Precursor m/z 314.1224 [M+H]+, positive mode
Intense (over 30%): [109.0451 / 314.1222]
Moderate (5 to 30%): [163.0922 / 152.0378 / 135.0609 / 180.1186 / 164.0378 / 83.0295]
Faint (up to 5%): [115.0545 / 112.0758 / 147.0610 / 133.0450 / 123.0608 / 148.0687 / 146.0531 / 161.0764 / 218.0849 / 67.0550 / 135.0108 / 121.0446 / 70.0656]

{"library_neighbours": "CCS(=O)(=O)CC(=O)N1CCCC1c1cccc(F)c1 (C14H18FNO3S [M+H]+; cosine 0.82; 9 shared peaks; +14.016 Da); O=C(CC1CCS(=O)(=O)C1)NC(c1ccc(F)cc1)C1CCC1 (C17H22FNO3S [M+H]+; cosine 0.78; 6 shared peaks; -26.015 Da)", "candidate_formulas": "C13H14F3N5O (+0.3 ppm), C15H20FNO3S (+1.1 ppm), C10H16ClN9O (-4.8 ppm); 38 CHNOPSFCl formulas within 10 ppm", "formula": "C15H20FNO3S", "smiles": "CCS(=O)(=O)CC(=O)N1CCCC1Cc1ccc(F)cc1", "instrument": "Bruker timsTOF Pro 2", "collision_energy": "stepped 20/40/60 eV", "ccs": "166.7"}
